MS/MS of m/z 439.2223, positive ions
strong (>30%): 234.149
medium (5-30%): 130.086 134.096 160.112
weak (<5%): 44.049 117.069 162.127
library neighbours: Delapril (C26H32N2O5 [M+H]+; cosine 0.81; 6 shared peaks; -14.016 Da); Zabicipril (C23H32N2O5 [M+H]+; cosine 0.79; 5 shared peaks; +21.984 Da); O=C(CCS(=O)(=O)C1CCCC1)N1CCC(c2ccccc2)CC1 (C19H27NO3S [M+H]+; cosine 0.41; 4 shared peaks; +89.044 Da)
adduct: [M+H]+
candidate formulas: C25H30N2O5 (-1.0 ppm), C18H30N8O3S (-2.6 ppm), C16H29F3N8OS (+3.0 ppm); 66 CHNOPSFCl formulas within 5 ppm
formula: C25H30N2O5
groups: carboxylic acid; ester; amide; secondary amine; benzene ring
smiles: CCOC(=O)C(CCc1ccccc1)NC(C)C(=O)N1Cc2ccccc2CC1C(=O)O
name: quinapril
instrument: Orbitrap ID-X
collision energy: 30% (normalized)
